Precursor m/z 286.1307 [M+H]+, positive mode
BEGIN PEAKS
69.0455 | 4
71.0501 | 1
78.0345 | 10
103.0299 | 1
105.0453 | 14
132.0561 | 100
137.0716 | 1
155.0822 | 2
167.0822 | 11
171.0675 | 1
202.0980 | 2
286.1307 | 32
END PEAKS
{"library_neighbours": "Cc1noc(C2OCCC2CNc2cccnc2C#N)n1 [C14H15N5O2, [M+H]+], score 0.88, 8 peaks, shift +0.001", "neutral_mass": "285.1226", "candidate_formulas": "C8H21Cl2N7 (-0.4 ppm), C12H20N3O3P (-2.8 ppm), C14H15N5O2 (+3.0 ppm), C9H15F4N5O (+7.5 ppm), C11H19N5O2S (-8.8 ppm); 22 CHNOPSFCl formulas within 10 ppm", "formula": "C14H15N5O2", "rdbe": "10", "groups": "nitrile, pyridine", "name": "3-({[(2S,3S)-2-(3-methyl-1,2,4-oxadiazol-5-yl)oxolan-3-yl]methyl}amino)pyridine-4-carbonitrile", "smiles": "Cc1noc(C2OCCC2CNc2cnccc2C#N)n1", "instrument": "Bruker timsTOF Pro 2", "collision_energy": "stepped 20/40/60 eV", "ccs": "165.2"}
